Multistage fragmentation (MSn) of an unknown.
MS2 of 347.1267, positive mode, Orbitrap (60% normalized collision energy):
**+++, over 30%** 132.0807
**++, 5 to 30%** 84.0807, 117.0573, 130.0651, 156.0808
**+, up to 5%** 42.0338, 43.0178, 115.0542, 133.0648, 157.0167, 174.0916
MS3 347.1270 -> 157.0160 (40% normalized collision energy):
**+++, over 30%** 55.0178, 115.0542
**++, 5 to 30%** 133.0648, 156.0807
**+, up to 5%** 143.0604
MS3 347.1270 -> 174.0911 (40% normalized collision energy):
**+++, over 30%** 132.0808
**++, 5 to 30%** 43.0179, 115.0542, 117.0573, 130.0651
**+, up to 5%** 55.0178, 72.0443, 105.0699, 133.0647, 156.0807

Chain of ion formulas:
C17H20ClN4O2+ -(C11H14N2O)-> C6H6ClN2O+
C17H20ClN4O2+ -(C6H8ClN3O)-> C11H12NO+
Q: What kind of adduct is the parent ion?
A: [M+H]+
Q: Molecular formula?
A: C17H19ClN4O2
Q: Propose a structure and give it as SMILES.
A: CC(=O)N1CCC(NC(=O)CCn2cc(Cl)cn2)c2ccccc21
